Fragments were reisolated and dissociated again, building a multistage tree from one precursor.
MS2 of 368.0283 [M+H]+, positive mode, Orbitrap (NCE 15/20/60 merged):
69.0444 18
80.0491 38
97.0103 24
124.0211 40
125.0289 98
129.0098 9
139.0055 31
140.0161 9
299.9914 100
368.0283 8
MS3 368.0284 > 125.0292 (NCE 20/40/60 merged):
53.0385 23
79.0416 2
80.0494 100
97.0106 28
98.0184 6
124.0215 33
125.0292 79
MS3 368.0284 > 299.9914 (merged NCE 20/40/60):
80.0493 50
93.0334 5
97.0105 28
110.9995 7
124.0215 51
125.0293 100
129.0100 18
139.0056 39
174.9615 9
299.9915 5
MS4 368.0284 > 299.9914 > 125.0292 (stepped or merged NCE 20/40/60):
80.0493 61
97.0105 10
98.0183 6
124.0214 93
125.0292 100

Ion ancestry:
C15H15ClN3O2S2+ -(C9H8ClN2O2S)-> C6H7NS+
C15H15ClN3O2S2+ -(C3H4N2)-> C12H11ClNO2S2+ -(C6H4ClO2S)-> C6H7NS+
Based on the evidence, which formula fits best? C15H14ClN3O2S2. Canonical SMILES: O=S(=O)(NCC(c1ccsc1)n1cccn1)c1ccccc1Cl.
